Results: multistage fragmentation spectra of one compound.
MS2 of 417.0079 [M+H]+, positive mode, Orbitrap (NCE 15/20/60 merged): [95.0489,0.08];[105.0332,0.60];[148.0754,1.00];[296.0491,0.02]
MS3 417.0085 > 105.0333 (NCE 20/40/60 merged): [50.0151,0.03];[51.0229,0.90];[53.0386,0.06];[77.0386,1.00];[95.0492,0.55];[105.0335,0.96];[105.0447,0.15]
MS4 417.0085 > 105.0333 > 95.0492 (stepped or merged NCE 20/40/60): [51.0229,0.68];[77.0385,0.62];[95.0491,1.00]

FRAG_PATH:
C16H15Cl2N2O5S+ -(C9H10Cl2N2O4S)-> C7H5O+
1. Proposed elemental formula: C16H14Cl2N2O5S
2. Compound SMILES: c1(C(=O)OCCNC(=O)c2ccccc2)cc(S(N)(=O)=O)c(Cl)cc1Cl
